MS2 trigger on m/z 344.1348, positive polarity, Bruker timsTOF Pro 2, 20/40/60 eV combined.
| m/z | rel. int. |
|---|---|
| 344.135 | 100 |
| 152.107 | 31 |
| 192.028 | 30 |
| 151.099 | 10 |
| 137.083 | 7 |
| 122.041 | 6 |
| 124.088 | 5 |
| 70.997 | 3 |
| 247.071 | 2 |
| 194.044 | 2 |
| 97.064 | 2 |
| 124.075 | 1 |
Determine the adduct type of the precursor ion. [M+H]+
Candidate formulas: C8H18F5N5O4 (-1.1 ppm), C17H18FN5S (+2.4 ppm), C16H23ClFN3S (-2.9 ppm), C14H22FN5S2 (-7.4 ppm), C12H21N7OS2 (+7.6 ppm); 57 CHNOPSFCl formulas within 10 ppm
Molecular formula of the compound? C17H18FN5S
Proposed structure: CCc1nnc2n1CCN(Cc1csc(-c3ccccc3F)n1)C2
